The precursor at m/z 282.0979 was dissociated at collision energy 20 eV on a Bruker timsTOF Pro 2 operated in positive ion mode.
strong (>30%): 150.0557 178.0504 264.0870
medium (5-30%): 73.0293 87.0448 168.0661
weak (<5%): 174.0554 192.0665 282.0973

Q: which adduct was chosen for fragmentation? [M+H]+
Which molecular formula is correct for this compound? C13H15NO6
Write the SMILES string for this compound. COc1ccc(NC(=O)C2COCCO2)c(C(=O)O)c1
Q: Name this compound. 2-(1,4-dioxane-2-amido)-5-methoxybenzoic acid
